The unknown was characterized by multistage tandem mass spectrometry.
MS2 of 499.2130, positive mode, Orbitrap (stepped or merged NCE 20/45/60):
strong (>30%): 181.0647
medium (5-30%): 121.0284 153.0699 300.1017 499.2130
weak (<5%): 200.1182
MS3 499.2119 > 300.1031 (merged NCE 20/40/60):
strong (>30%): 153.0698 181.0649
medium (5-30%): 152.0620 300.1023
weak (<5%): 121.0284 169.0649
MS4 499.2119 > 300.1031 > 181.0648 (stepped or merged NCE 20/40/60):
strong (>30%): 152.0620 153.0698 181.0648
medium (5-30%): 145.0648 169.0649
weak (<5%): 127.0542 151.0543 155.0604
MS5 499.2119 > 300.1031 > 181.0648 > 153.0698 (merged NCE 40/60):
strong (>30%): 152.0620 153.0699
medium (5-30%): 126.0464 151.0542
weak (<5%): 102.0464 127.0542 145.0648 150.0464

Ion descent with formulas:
C32H27N4O2+ -(C12H13N3)-> C20H14NO2+ -(C7H5NO)-> C13H9O+ -(CO)-> C12H9+
1. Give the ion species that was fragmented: [M+H]+
2. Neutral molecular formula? C32H26N4O2
3. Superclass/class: Benzenoids > Benzene and substituted derivatives > Anilides
4. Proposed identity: Conivaptan
5. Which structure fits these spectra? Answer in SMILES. Cc1nc2c([nH]1)CCN(C(=O)c1ccc(NC(=O)c3ccccc3-c3ccccc3)cc1)c1ccccc1-2
